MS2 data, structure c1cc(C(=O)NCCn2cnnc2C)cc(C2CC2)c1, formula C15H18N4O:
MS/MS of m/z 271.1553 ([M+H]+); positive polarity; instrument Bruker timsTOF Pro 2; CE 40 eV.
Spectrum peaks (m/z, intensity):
91.0548 15 C7H7+
115.0546 39 C9H7+
117.0702 34 C9H9+
145.0652 100 C10H9O+
186.0916 4 C12H12NO+
188.1073 43 C12H14NO+
Collision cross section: 169.8
